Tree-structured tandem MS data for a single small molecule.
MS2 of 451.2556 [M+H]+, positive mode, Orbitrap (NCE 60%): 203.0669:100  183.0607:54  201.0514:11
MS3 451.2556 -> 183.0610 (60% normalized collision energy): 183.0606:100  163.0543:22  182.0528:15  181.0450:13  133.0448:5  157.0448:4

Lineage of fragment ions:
C28H33F2N2O+ -(C15H25FN2O)-> C13H8F+
formula	C28H32F2N2O
smiles	Fc1ccc(C(OCCN2CCN(CCCc3ccccc3)CC2)c2ccc(F)cc2)cc1
name	Vanoxerine
